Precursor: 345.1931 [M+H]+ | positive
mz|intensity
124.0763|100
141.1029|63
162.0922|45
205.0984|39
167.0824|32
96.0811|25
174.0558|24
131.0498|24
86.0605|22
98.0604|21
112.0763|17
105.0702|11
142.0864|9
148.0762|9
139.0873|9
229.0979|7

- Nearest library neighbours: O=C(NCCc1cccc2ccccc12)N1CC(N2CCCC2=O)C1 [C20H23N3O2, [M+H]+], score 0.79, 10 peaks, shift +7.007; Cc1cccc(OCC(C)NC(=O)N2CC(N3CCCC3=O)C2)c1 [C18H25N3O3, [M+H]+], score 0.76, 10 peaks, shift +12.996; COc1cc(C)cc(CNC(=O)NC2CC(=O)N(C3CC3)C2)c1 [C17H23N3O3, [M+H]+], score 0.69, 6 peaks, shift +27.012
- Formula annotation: C18H24N4O3
- Compute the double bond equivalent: 9
- Structure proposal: CNC(=O)c1cccc(CCNC(=O)N2CC(N3CCCC3=O)C2)c1
- So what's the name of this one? N-{2-[3-(methylcarbamoyl)phenyl]ethyl}-3-(2-oxopyrrolidin-1-yl)azetidine-1-carboxamide
- Instrument: Bruker timsTOF Pro 2
- CE: 40 eV
- CCS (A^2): 178.5
